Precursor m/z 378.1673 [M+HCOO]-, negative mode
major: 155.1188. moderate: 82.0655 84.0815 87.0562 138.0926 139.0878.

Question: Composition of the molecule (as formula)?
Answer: C17H23N3O4
Question: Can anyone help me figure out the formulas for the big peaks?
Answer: 155.1188 C8H15N2O-; 138.0926 C8H12NO-; 87.0562 C3H7N2O-; 84.0815 C5H10N-; 82.0655 C5H8N-
Question: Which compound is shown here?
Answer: 2-({[(1,3-dioxaindan-5-yl)methyl]carbamoyl}amino)-N-cyclopentylpropanamide
Question: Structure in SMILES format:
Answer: C1CCC(NC(=O)C(C)NC(=O)NCc2ccc3c(c2)OCO3)C1
Question: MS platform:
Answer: Bruker timsTOF Pro 2
Question: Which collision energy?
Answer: 60 eV
Question: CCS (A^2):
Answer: 191.2
